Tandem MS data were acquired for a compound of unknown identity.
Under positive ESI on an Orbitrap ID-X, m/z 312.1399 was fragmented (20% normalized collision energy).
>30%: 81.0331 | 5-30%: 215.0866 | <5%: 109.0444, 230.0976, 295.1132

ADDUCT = [M+H]+
FORMULA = C19H18FNO2
SMILES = Fc1ccccc1COc1cccc(CNCc2ccco2)c1
